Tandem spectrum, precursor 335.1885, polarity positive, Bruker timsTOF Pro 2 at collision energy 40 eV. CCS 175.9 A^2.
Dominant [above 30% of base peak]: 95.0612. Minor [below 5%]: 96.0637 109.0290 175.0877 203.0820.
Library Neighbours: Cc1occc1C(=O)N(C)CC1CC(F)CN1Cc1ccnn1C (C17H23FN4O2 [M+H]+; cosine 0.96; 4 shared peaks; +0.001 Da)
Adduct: [M+H]+
Formula: C17H23FN4O2
Smiles: Cc1cc(C(=O)N(C)CC2CC(F)CN2Cc2cnn(C)c2)co1
